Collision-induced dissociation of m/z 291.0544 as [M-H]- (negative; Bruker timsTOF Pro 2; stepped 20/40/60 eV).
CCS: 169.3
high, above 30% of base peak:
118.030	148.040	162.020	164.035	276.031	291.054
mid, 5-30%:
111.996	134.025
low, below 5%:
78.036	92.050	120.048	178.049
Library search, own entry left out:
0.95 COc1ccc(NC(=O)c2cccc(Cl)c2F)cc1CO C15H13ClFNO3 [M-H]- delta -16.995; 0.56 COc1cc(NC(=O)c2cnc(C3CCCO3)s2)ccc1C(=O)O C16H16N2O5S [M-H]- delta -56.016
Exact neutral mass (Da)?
292.0615
Which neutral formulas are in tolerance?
C14H13ClN2O3 (+0.7 ppm), C15H8F4N2 (-2.3 ppm), C6H18Cl2N6OS (-7.9 ppm), C7H18ClN2O6P (+8.8 ppm), C10H9ClN8O (+9.9 ppm); 60 CHNOPSFCl formulas within 10 ppm
Formula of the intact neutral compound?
C14H13ClN2O3
2D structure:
COc1ccc(NC(=O)c2ccncc2Cl)cc1CO
What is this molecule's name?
3-chloro-N-[3-(hydroxymethyl)-4-methoxyphenyl]pyridine-4-carboxamide
